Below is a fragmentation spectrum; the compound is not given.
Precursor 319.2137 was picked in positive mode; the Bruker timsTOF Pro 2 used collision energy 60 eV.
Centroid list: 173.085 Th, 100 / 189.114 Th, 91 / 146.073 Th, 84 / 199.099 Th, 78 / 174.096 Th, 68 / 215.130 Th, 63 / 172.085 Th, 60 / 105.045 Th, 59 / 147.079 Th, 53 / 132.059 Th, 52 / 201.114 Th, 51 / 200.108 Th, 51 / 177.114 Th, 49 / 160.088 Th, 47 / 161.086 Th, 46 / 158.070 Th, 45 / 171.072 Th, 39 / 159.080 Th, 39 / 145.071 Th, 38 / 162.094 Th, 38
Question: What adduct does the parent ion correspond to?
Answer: [M+H]+
Question: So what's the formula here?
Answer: C17H26N4O2
Question: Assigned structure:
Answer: CCc1nnc(N2CC(COC)OC(C)(C)C2)c(C#N)c1CC
